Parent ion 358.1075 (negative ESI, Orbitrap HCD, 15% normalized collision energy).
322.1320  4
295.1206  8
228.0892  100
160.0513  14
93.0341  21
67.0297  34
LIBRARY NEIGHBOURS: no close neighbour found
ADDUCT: [M+Cl]-
CANDIDATE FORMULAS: C17H17N5O2 (-0.4 ppm), C12H18ClN9 (+2.3 ppm), C12H17F4N5O (+3.6 ppm); 17 CHNOPSFCl formulas within 5 ppm
FORMULA: C17H17N5O2
PRECURSOR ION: C17H17ClN5O2-
SMILES: N#Cc1nc(COc2ccccc2)oc1NCCCn1ccnc1
